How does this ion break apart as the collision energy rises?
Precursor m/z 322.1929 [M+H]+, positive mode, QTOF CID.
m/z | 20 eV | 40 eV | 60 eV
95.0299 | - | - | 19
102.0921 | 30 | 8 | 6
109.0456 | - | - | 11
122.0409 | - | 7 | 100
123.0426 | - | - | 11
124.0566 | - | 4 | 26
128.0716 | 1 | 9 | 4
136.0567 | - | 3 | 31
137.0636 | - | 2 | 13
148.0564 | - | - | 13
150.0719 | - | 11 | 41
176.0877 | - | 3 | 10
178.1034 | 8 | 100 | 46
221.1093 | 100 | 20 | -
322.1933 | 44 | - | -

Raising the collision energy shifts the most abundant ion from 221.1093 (C12H14FN2O+) to 122.0409 (C7H5FN+).
Molecular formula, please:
C17H24FN3O2
Give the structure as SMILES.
O=C(NC1CCCN(c2ccccc2F)C1)N1CCC(CO)C1
Proposed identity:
N-[1-(2-fluorophenyl)piperidin-3-yl]-3-(hydroxymethyl)pyrrolidine-1-carboxamide
